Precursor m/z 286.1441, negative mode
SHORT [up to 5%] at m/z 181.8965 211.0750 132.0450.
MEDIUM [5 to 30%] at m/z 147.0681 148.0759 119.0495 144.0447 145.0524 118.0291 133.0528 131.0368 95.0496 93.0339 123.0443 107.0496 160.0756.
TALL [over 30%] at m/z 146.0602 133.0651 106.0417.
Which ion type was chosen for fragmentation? [M-H]-
Molecular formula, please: C17H21NO3
What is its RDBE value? 8
Best-matching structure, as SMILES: c1cc(CCNC(C)C(O)c2ccc(O)cc2)ccc1O
Identity: ritodrine
Instrument: Orbitrap ID-X
Which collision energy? NCE 60%
